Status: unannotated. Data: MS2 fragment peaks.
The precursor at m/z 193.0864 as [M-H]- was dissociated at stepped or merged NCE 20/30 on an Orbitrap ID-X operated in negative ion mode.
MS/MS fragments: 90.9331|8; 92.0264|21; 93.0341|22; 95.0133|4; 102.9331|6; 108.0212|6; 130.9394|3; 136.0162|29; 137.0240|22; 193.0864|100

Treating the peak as [M-H]- leaves a neutral of 193.0864 + 1.0073 = 194.0937 Da.
4 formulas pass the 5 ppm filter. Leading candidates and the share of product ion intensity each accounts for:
C6H15ClN4O +1.2 ppm, 0%
C9H16F2S -2.1 ppm, 42%
C5H15N4O2P +2.1 ppm, 0%
C11H14O3 -3.2 ppm, 85%
Only C11H14O3 explains m/z 93.0341, assigning it to C6H5O-; C9H16F2S does not.
Formula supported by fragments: C11H14O3, -3.2 ppm, RDBE 5.
Fragment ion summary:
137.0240 C7H5O3-, loss of butene (C4H8)
136.0162 C7H4O3-, loss of C4H9
108.0212 C6H4O2-, loss of C5H9O
93.0341 C6H5O-, loss of C5H8O2
92.0264 C6H4O-, loss of C5H9O2
Observed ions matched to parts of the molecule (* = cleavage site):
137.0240 *OC(=O)c1ccc(O)cc1
136.0162 *OC(=O)c1ccc(O)cc1
93.0341 *c1ccc(O)cc1
92.0264 *c1ccc(O)cc1
The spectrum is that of Butyl 4-hydroxybenzoate, C11H14O3, SMILES CCCCOC(=O)c1ccc(O)cc1.
Anyone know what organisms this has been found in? Strychnos cathayensis, Carica papaya
